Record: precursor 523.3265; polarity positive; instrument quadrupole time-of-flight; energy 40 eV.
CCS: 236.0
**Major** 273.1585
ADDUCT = [2M+Na]+
NEUTRAL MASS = 250.1681
FORMULA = C14H22N2O2
